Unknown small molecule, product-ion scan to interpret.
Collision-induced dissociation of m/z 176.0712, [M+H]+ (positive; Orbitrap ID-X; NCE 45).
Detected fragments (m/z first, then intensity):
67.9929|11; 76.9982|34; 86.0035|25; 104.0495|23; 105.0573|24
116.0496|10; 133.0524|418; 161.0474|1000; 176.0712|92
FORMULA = C10H9NO2
CLASS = Organoheterocyclic compounds > Isoquinolines and derivatives > Isoquinolones and derivatives
GROUPS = methoxy; benzene ring; pyridine
NAME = 4-methoxy-2h-isoquinolin-1-one
SMILES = COc1c[nH]c(=O)c2ccccc12
